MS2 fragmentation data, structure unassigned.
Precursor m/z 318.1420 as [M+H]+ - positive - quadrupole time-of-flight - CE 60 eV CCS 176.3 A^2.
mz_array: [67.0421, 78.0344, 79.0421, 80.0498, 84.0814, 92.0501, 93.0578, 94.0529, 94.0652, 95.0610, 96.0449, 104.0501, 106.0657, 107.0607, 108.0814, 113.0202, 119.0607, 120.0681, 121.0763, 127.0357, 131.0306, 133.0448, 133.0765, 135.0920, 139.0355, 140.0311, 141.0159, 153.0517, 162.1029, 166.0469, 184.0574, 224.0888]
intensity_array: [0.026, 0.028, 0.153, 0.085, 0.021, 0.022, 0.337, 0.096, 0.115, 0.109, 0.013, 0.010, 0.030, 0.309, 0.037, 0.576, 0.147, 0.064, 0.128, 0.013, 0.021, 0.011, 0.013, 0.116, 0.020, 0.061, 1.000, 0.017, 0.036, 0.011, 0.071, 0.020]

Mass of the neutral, [M+H]+ basis: 318.1420 - 1.0073 = 317.1347 Da
formula_candidates=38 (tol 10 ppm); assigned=C17H17F2N3O; error=+2.4 ppm; rdbe=10
My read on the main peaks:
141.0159 C7H3F2O+, loss of C10H15N3
113.0202 C6H3F2+, loss of C11H15N3O
107.0607 C6H7N2+, loss of C11H11F2NO
93.0578 C6H7N+, loss of C11H11F2N2O
79.0421 C5H5N+, loss of C12H13F2N2O
Fragmentation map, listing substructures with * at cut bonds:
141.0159 *C(=O)c1cc(F)cc(F)c1
113.0202 *c1cc(F)cc(F)c1
79.0421 *c1ccncc1
Match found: C17H17F2N3O / CC1CN(c2ccncc2)CCN1C(=O)c1cc(F)cc(F)c1
